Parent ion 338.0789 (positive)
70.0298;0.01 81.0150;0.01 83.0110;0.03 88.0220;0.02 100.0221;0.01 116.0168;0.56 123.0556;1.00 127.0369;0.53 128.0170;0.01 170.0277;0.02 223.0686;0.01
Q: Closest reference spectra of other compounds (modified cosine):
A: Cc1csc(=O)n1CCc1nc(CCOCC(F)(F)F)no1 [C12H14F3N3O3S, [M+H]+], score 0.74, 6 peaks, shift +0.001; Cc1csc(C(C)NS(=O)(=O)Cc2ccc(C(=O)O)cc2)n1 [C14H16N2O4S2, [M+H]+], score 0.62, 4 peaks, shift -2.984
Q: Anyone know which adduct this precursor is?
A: [M+H]+
Q: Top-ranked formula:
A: C12H14F3N3O3S
Q: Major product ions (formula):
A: 127.0369 C4H6F3O+, 123.0556 C6H7N2O+, 116.0168 C4H6NOS+
Q: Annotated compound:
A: 4-methyl-3-(2-{3-[1-(2,2,2-trifluoroethoxy)ethyl]-1,2,4-oxadiazol-5-yl}ethyl)-2,3-dihydro-1,3-thiazol-2-one
Q: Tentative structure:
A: c1(C(C)OCC(F)(F)F)noc(CCn2c(C)csc2=O)n1
Q: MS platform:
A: Bruker timsTOF Pro 2
Q: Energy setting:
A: 40 eV
Q: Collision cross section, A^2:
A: 165.2
